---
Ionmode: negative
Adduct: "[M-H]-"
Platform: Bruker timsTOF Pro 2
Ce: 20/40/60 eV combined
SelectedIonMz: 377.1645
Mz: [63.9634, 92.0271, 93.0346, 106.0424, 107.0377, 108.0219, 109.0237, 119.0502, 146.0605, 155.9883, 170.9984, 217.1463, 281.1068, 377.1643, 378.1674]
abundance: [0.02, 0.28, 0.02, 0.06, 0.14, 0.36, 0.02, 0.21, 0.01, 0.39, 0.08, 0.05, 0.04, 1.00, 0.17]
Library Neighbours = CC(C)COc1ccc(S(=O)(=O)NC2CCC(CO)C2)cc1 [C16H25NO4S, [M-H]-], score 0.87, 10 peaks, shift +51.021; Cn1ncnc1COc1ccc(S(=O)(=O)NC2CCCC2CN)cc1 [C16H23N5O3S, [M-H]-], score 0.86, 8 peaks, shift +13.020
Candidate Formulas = C17H30O7S (+1.5 ppm), C18H26N4O3S (-2.1 ppm), C18H29ClF2N2S (+2.6 ppm), C17H29Cl2FN4 (-9.4 ppm); 83 CHNOPSFCl formulas within 10 ppm
Formula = C18H26N4O3S
Smiles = Cn1ncnc1COc1ccc(S(=O)(=O)NC2CCCCCCC2)cc1
